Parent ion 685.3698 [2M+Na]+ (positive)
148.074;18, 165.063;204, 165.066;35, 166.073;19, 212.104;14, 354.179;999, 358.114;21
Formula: C18H25N3O3
Fragments: 354.179 C18H25N3NaO3+, 165.066 C8H9N2O2+, 165.063 C6H10N2NaO2+
Groups: amide; urea; benzene ring; pyrrolidine
Smiles: CC(NC(=O)N1CC2COCC2(c2ccccc2)C1)C(=O)N(C)C
Instrument: Bruker timsTOF Pro 2
Collision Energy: 60 eV
Ccs: 256.1
